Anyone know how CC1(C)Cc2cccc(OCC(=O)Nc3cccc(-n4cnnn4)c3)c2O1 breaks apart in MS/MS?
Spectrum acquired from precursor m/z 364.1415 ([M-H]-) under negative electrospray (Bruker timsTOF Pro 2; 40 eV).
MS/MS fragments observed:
108.0215 76
117.0455 51
131.0489 607
132.0562 138
158.0361 76
163.0769 999
172.0516 290
278.1307 116
Ion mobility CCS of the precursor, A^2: 193.9
